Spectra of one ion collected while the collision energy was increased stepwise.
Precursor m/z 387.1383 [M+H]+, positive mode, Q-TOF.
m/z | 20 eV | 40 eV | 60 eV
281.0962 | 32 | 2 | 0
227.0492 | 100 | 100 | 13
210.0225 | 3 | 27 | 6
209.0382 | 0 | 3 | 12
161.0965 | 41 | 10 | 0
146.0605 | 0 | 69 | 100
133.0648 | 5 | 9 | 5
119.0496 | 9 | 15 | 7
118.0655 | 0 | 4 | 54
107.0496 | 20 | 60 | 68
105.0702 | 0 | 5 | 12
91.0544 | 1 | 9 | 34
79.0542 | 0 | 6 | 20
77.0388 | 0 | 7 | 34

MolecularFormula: C20H22N2O4S
Structure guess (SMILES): C1CC1COc1ccccc1CNS(=O)(=O)c1ccc2c(c1)C(=O)NCC2
